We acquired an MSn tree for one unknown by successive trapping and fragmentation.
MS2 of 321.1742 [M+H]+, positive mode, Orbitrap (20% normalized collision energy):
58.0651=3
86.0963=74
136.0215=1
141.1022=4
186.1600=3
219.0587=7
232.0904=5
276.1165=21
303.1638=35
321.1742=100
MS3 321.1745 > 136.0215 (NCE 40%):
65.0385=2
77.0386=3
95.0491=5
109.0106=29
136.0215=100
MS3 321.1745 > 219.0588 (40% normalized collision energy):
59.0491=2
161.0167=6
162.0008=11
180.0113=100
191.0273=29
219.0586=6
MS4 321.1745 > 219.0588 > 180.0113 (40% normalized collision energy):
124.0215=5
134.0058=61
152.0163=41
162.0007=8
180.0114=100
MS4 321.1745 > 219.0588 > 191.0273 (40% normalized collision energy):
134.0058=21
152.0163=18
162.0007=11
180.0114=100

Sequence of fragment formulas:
C16H25N4OS+ -(C9H19N3O)-> C7H6NS+
C16H25N4OS+ -(C5H14N2)-> C11H11N2OS+ -(C2H4)-> C9H7N2OS+
Question: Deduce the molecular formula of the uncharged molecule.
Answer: C16H24N4OS
Question: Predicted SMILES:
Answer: CN(C)CCCNCCCNC(=O)c1nc2ccccc2s1
Question: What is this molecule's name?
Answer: N-(3-{[3-(dimethylamino)propyl]amino}propyl)-1,3-benzothiazole-2-carboxamide
